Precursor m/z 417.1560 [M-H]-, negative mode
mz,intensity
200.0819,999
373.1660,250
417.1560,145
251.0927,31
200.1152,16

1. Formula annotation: C23H22N4O4
2. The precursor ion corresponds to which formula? C23H21N4O4-
3. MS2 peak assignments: 373.1660 C22H21N4O2-, 251.0927 C14H11N4O-
4. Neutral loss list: CO2 (carbon dioxide) to 373.1660
5. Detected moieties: carboxylic acid, amide, benzene ring, pyrazole
6. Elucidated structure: c1cccc(C2C=C(C(=O)O)Nc3c(C(=O)Nc4cccc(C)c4)cnn32)c1OCC
7. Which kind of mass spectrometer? Orbitrap ID-X
8. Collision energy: 20% (normalized)
